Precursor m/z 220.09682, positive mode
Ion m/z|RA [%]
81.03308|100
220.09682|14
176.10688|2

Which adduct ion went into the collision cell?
[M+H]+
Give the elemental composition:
C12H13NO3
Parent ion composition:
C12H14NO3+
Annotate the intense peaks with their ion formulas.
81.03308 C5H5O+
What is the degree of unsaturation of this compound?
7
Enter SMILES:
OC(=O)c1cc(C)n(Cc2ccco2)c1C
Instrument:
Orbitrap ID-X
CE:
NCE 15%
